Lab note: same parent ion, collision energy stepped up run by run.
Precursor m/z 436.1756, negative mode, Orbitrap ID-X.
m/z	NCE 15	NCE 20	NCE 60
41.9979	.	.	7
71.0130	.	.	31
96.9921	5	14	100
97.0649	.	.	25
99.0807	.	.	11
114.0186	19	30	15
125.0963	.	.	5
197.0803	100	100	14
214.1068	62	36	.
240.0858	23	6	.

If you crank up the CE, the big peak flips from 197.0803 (C10H13O4-) to 96.9921 (C4HO3-).
- which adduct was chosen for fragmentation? [M-H]-
- What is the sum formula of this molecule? C25H27NO6
- Chemical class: Organic acids and derivatives > Carboxylic acids and derivatives > Amino acids, peptides, and analogues
- Predicted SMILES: O=C(CC(NC(=O)OCC1c2ccccc2-c2ccccc21)C(=O)O)OC1CCCCC1
- Identified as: Fmoc-Asp(OcHex)-OH
